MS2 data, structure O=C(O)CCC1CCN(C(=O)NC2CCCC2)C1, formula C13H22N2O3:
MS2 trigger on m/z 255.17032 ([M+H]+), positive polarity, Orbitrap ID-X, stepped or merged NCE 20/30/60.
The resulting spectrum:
82.06476: I = 999, 144.10169: I = 910, 126.09103: I = 747, 255.17040: I = 520, 81.06952: I = 187, 85.06443: I = 87, 69.06953: I = 62, 79.05387: I = 57, 67.05392: I = 54, 124.07533: I = 41, 170.08111: I = 41.
